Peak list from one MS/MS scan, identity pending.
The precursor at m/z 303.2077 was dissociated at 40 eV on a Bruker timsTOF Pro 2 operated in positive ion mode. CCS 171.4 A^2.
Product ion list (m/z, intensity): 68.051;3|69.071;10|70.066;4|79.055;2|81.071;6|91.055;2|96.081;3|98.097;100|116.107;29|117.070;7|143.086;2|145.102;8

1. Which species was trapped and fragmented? [M+H]+
2. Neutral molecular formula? C18H26N2O2
3. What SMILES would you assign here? CC(O)C1CCN(C(=O)NCCC2Cc3ccccc3C2)C1
